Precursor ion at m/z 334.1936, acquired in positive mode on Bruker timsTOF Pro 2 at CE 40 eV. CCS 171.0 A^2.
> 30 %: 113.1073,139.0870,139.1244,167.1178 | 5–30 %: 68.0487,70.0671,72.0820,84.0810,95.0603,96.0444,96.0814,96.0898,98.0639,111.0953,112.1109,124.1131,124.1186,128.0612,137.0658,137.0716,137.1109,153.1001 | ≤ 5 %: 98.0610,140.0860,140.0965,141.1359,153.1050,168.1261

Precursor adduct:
[M+H]+
Candidate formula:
C18H24FN3O2
Which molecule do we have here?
4-cyclopropanecarbonyl-N-[2-(3-fluorophenyl)ethyl]-1,4-diazepane-1-carboxamide
Structure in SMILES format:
O=C(NCCc1cccc(F)c1)N1CCCN(C(=O)C2CC2)CC1
